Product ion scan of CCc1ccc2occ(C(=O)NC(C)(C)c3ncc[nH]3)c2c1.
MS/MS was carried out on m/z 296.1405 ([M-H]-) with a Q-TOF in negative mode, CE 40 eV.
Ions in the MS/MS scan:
over 30%	107.0619
5 to 30%	130.0429 / 145.0667 / 188.0744
